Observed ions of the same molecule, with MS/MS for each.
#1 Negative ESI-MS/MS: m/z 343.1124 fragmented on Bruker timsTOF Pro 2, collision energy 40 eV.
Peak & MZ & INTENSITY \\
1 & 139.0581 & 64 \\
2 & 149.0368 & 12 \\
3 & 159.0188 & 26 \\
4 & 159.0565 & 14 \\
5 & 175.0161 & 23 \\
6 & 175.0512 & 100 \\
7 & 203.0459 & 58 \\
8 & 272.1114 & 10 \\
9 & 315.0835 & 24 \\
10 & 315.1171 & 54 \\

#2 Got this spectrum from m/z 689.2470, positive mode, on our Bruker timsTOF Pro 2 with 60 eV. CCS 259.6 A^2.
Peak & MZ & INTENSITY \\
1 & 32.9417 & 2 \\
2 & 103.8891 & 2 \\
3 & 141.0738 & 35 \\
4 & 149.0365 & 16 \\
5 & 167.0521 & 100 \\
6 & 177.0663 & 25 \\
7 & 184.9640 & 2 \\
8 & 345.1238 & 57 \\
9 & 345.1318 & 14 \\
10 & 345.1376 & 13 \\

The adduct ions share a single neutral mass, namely 344.1197 from 343.1124 as [M-H]-; 344.1199 from 689.2470 as [2M+H]+.
1. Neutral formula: C18H20N2O3S
2. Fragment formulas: from the [2M+H]+ precursor, 177.0663 C9H9N2O2+, 167.0521 C9H11OS+, 141.0738 C8H13S+
3. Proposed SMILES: CCCc1cc(C(=O)Nc2ccc3c(c2)NC(=O)C(C)O3)sc1C
